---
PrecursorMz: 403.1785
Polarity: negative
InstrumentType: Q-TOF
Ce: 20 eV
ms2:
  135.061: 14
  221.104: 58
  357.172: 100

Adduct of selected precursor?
[M+HCOO]-
Anyone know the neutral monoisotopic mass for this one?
358.1805
Molecular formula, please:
C19H23FN4O2
Which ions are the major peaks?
357.172 C19H22FN4O2-; 221.104 C10H13N4O2-; 135.061 C9H8F-
Report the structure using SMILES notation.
Cn1cnnc1C1CC(O)C(CNC(=O)CC=Cc2cccc(F)c2)C1
Which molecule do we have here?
4-(3-fluorophenyl)-N-{[(1R,2R,4S)-2-hydroxy-4-(4-methyl-4H-1,2,4-triazol-3-yl)cyclopentyl]methyl}but-3-enamide
